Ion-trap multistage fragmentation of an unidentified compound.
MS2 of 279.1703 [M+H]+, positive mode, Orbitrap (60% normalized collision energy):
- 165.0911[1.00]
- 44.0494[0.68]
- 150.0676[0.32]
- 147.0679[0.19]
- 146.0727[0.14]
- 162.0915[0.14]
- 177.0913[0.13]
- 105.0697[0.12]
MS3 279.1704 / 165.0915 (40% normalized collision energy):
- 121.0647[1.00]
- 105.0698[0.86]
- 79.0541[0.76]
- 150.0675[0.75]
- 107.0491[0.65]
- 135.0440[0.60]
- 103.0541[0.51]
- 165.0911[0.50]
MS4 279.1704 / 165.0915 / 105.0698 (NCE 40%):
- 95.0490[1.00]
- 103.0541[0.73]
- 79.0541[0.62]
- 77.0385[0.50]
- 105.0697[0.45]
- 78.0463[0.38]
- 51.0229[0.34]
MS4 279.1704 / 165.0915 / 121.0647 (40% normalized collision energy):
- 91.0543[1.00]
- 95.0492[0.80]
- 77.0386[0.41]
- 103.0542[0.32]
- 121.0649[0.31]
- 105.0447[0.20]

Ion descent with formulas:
C15H23N2O3+, minus C5H10N2O gives C10H13O2+, minus C2H4O2 gives C8H9+
C15H23N2O3+, minus C5H10N2O gives C10H13O2+, minus C2H4O gives C8H9O+
Q: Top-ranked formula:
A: C15H22N2O3
Q: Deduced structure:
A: CNCCC(=O)N1CCc2cc(OC)c(OC)cc2C1
